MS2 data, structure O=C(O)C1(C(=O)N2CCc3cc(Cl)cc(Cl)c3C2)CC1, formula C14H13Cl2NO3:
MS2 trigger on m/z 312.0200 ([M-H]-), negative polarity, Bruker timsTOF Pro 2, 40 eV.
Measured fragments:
- STRONG (> 30 %): 164.0266 [C9H7ClN-], 182.9824
- MEDIUM (5–30 %): 182.9751, 183.0079, 197.9888 [C9H6Cl2N-], 223.0014, 268.0308 [C13H12Cl2NO-]
- WEAK (≤ 5 %): 233.9974 [C11H5ClNO3-], 241.0193
